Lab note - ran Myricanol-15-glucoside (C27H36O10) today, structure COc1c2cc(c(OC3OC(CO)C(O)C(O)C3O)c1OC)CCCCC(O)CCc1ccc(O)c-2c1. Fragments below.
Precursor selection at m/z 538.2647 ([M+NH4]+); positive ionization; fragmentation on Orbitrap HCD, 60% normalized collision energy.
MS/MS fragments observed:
85.028 / 53
137.060 / 79
199.076 / 50
211.076 / 61
227.071 / 59
239.070 / 82
253.086 / 100
271.097 / 75
